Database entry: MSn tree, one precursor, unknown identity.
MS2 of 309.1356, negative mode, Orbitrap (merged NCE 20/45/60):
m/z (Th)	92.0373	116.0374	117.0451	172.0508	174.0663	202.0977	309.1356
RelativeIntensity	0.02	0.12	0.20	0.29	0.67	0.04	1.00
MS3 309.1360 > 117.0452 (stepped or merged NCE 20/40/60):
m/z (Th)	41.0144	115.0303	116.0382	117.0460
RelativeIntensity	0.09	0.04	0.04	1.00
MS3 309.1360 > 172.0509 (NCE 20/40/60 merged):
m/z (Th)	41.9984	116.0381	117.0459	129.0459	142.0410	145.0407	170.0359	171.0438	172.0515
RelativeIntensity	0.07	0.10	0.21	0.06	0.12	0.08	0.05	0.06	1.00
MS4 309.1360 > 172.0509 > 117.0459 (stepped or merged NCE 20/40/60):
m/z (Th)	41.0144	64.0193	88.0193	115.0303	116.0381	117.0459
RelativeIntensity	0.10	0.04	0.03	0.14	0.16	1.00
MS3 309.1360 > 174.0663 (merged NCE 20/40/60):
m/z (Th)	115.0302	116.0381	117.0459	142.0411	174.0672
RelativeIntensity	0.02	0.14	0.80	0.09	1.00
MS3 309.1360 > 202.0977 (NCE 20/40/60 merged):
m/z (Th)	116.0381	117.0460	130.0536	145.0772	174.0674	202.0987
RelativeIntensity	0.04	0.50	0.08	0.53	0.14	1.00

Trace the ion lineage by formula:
C17H17N4O2- -(C10H12N2O2)-> C7H5N2-
C17H17N4O2- -(C8H11NO)-> C9H6N3O- -(C2HNO)-> C7H5N2-
C17H17N4O2- -(C8H9NO)-> C9H8N3O-
Determine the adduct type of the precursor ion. [M-H]-
What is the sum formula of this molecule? C17H18N4O2
Enter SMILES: CCOc1ncccc1CN(C)C(=O)c1ccc2nc[nH]c2c1
What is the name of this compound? N-[(2-ETHOXYPYRIDIN-3-YL)METHYL]-N-METHYL-1H-1,3-BENZODIAZOLE-5-CARBOXAMIDE
